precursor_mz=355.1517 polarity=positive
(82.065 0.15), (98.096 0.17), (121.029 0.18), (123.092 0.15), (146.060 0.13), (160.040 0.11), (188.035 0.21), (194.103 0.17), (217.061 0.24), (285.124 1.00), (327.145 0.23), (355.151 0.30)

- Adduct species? [M+H]+
- Determine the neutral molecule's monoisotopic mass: 354.1440
- What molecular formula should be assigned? C17H18N6O3
- Ring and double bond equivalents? 12
- Candidate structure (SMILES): O=C(c1cc(-c2cccc(O)c2)on1)N1CCC(Cc2nnn[nH]2)CC1
- Instrument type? Bruker timsTOF Pro 2
- Energy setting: 20 eV
- Collision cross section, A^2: 190.6
